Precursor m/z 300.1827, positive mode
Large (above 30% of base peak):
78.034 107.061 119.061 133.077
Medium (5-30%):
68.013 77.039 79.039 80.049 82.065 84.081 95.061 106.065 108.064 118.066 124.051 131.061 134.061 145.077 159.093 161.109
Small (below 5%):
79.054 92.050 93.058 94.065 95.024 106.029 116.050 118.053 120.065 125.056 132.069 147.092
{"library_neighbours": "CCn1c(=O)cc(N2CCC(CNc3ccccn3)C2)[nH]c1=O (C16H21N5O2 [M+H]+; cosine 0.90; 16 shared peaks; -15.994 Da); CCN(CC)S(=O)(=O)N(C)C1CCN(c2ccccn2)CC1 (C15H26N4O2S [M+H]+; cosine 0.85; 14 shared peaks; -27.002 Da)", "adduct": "[M+H]+", "formula": "C16H21N5O", "precursor_ion": "C16H22N5O+", "smiles": "CCOc1cc(N2CCC(CNc3ccccn3)C2)ncn1", "instrument": "Bruker timsTOF Pro 2", "collision_energy": "60 eV", "ccs": "168.2"}
